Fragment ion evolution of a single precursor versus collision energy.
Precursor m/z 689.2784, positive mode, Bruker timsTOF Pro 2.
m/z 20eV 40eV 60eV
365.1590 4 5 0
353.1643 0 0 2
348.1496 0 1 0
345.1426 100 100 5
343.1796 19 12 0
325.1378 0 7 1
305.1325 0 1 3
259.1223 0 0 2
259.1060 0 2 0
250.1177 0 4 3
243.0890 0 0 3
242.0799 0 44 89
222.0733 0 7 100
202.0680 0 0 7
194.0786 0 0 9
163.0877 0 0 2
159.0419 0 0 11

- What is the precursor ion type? [2M+H]+
- Assign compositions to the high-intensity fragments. 345.1426 C16H20F3N2O3+; 159.0419 C8H6F3+
- Determine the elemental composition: C16H19F3N2O3
- Assigned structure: CC(C)(O)C(=O)NC1CC(=O)N(Cc2ccccc2C(F)(F)F)C1
